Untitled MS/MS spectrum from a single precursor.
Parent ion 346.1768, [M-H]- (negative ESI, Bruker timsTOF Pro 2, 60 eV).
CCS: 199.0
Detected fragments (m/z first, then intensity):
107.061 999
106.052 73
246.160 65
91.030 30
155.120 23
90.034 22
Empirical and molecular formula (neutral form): C18H25N3O4
Best-matching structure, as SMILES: CC(C(=O)O)C(=O)Nc1cccc(NC(=O)CN2CCCCCC2)c1
